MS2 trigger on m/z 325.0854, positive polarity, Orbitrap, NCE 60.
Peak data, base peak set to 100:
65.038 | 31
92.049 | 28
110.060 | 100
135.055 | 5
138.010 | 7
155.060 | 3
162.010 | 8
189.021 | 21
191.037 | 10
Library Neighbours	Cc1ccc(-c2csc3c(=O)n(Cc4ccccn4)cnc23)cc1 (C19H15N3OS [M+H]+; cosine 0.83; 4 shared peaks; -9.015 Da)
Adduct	[M+H]+
Formula	C17H13ClN4O
Fragments	191.037 C10H8ClN2+, 189.021 C10H6ClN2+, 135.055 C7H7N2O+, 92.049 C6H6N+
Rdbe	13
Groups	amide, benzene ring, pyridine, pyrimidine, aryl chloride
Smiles	O=C(NCc1ccccn1)c1ccnc(-c2ccc(Cl)cc2)n1
